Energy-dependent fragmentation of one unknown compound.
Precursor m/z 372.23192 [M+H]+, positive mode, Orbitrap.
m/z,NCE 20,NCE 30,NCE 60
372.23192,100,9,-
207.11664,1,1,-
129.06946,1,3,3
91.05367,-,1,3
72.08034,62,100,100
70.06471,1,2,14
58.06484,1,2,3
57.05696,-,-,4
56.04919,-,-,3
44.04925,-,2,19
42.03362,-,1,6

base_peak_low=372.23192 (C26H30NO+); base_peak_high=72.08034 (C4H10N+)
Formula: C26H29NO
Smiles: CCC(=C(c1ccccc1)c1ccc(OCCN(C)C)cc1)c1ccccc1
Name: tamoxifen
Reported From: Streptomyces nigra, Aspergillus sclerotiorum
